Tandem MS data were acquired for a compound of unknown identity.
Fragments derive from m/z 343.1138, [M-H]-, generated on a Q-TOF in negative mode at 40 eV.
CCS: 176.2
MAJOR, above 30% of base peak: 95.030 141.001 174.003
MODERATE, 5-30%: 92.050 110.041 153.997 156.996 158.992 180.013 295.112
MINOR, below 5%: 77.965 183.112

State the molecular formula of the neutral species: C15H21FN2O4S. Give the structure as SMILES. CC(NS(=O)(=O)c1ccccc1F)C(=O)NCCC1(CO)CC1. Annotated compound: (2S)-2-(2-fluorobenzenesulfonamido)-N-{2-[1-(hydroxymethyl)cyclopropyl]ethyl}propanamide.
